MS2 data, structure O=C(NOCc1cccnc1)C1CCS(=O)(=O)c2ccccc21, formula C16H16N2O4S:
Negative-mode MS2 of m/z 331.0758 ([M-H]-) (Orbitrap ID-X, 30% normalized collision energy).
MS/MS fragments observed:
- 41.9980 | 0.52 [CNO-],
- 63.9619 | 0.07 [O2S-],
- 108.0449 | 0.15 [C6H6NO-],
- 117.0703 | 0.08 [C9H9-],
- 141.0008 | 1.00 [C6H5O2S-],
- 158.0603 | 0.12 [C10H8NO-],
- 181.0320 | 0.47 [C9H9O2S-],
- 222.0222 | 0.04 [C10H8NO3S-],
- 271.0803 | 0.02
